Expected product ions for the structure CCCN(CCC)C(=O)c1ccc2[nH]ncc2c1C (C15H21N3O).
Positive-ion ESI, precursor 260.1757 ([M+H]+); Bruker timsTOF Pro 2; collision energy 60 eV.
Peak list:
77.039   999 "C6H5+"
78.034   67 "C5H4N+"
79.054   71
102.047   98
103.054   165
104.050   407
105.045   61
106.065   87
118.053   76 "C7H6N2+"
131.061   891 "C8H7N2+"
133.076   48 "C8H9N2+"
159.056   78 "C9H7N2O+"
Ion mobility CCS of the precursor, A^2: 161.6
